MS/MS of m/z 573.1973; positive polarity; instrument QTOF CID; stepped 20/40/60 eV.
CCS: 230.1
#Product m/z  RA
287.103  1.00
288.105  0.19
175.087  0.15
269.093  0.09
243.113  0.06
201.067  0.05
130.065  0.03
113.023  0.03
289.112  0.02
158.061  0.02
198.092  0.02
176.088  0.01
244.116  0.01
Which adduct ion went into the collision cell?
[2M+H]+
Neutral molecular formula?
C15H14N2O4
Molecular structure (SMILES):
O=C(O)C1(C(=O)NCc2cc(=O)[nH]c3ccccc23)CC1
